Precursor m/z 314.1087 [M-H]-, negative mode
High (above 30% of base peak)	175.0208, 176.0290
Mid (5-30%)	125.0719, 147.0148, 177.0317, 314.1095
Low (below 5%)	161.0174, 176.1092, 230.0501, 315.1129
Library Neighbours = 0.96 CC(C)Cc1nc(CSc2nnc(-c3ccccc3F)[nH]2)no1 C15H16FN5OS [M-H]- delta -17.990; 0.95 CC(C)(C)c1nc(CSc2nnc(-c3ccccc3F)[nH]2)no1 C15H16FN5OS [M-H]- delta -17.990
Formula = C15H17N5OS
Fragments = 230.0501 C10H8N5S-, 176.0290 C8H6N3S-, 125.0719 C6H9N2O-
Rdbe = 10
Smiles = c1ccccc1-c1nnc(SCc2noc(CC(C)C)n2)[nH]1
Instrument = Bruker timsTOF Pro 2
Collision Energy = 20 eV
Ccs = 177.7
